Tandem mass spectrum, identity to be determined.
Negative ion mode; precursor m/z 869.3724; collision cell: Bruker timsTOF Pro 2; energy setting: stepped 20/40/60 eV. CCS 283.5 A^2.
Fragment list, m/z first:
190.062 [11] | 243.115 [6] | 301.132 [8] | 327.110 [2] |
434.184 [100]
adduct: [2M-H]-
neutral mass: 435.1907
precursor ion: C46H49N10O8-
formula: C23H25N5O4
groups: ester; amide; methoxy; urea; benzene ring; pyrazole
smiles: COC(=O)c1n[nH]c2ccc(NC(=O)C3(NC(=O)NCc4ccccc4)CCCC3)cc12
